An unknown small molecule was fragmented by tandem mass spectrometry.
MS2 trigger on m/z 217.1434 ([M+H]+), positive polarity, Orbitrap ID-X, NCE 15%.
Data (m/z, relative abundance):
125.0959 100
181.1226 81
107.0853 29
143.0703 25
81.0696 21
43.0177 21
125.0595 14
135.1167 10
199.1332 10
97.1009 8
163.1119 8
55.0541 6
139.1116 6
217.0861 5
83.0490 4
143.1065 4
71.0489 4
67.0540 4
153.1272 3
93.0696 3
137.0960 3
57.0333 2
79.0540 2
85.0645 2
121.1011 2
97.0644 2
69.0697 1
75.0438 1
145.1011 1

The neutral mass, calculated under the [M+H]+ assumption, is 217.1434 - 1.0073 = 216.1361 Da.
Note: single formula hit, C11H20O4, err -0.2 ppm, RDBE 2 (window 5 ppm).
Key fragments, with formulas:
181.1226 C11H17O2+, loss of two waters (H4O2)
143.0703 C7H11O3+, loss of C4H10O
125.0959 C8H13O+, loss of C3H8O3
125.0595 C7H9O2+, loss of C4H12O2
107.0853 C8H11+, loss of C3H10O4
81.0696 C6H9+, loss of C5H12O4
43.0177 C2H3O+, loss of C9H18O3
What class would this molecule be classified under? Oxolanes
Here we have Homononactinic acid, C11H20O4, whose SMILES is CCC(O)CC1CCC(C(C)C(=O)O)O1.
